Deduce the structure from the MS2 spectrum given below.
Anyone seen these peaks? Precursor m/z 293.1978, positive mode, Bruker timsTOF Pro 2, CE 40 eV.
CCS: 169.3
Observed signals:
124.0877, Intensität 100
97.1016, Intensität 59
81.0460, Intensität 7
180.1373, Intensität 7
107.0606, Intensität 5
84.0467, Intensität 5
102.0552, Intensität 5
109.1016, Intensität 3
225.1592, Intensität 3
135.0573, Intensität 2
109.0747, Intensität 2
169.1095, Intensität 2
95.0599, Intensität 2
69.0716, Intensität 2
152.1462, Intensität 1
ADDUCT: [M+H]+
FORMULA: C15H24N4O2
GROUPS: amide, pyrazole
SMILES: CC(Cn1cccn1)(NC(=O)C1CCCCCC1)C(N)=O
